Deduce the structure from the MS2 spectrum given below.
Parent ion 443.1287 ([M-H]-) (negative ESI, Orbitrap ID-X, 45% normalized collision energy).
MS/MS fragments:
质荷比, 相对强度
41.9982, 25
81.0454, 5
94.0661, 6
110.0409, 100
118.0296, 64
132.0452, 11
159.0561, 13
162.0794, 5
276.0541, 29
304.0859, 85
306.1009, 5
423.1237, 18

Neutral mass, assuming [M-H]-: 443.1287 + 1.0073 = 444.1360 Da.
Taking C22H22ClFN4O3 from the 141 candidates at 5 ppm (-1.1 ppm error, RDBE 13).
Observed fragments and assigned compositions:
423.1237 C22H20ClN4O3-, loss of hydrogen fluoride (FH)
304.0859 C15H15ClN3O2-, loss of C7H6FNO
276.0541 C13H11ClN3O2-, loss of C9H10FNO
159.0561 C9H7N2O-, loss of C13H14ClFN2O2
132.0452 C8H6NO-, loss of C14H15ClFN3O2
118.0296 C7H4NO-, loss of C15H17ClFN3O2
110.0409 C6H5FN-, loss of C16H16ClN3O3
94.0661 C6H8N-, loss of C16H13ClFN3O3
41.9982 CNO-, loss of C21H21ClFN3O2; cyanate
These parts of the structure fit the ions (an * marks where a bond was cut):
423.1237 *c1ccccc1NC(=O)CN1CCC2(CC1)NC(=O)N(Cc1ccc(Cl)cc1)C2=O
304.0859 *CN1CCC2(CC1)NC(=O)N(Cc1ccc(Cl)cc1)C2=O
132.0452 *CC(=O)Nc1ccccc1*
118.0296 *C(=O)Nc1ccccc1*
Structure: O=C(CN1CCC2(CC1)NC(=O)N(Cc1ccc(Cl)cc1)C2=O)Nc1ccccc1F (C22H22ClFN4O3).
